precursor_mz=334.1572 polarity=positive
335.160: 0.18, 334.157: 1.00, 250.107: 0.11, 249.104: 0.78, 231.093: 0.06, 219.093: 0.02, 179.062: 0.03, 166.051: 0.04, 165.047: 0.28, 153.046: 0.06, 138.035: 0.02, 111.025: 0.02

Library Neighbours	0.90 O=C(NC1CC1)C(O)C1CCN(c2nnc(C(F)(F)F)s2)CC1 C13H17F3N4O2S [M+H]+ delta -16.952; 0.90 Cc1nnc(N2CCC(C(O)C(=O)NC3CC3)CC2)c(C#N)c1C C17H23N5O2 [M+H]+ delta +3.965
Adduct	[M+H]+
Formula	C17H20FN3O3
Fragments	249.104 C13H14FN2O2+, 231.093 C13H12FN2O+, 165.047 C8H6FN2O+, 153.046 C7H6FN2O+
Rdbe	9
Smiles	O=C(NC1CC1)C(O)C1CCN(c2nc3cc(F)ccc3o2)CC1
Instrument	Bruker timsTOF Pro 2
Collision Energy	20/40/60 eV combined
Ccs	177.0
